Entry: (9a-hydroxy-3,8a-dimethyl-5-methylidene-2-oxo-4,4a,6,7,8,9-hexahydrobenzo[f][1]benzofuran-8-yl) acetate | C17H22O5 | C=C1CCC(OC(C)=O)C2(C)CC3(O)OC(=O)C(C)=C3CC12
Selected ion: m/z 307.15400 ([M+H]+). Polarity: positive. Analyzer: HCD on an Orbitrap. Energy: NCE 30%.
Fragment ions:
# dominant [30-100%]
173.13260; 187.07548; 201.12756; 229.12270
# intermediate [5-30%]
131.08517; 145.10088; 159.07973; 159.11676; 161.05969; 183.11693; 211.11212; 219.13805
